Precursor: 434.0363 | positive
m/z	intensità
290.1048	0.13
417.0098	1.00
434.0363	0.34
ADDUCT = [M+H]+
NEUTRAL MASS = 433.0287
FORMULA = C18H16IN3O2
SMILES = c1(I)cc(C)c2ncc(C(N)=O)c(Nc3cccc(OC)c3)c2c1
INSTRUMENT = Orbitrap ID-X
COLLISION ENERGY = NCE 30%
